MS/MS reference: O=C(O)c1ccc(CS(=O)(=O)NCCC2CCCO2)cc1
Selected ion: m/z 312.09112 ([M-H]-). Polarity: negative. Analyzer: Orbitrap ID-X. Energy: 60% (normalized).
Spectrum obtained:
48.97493: 2%, 63.96200: 96%, 64.96982: 100%, 160.04327: 7%, 178.05388: 27%
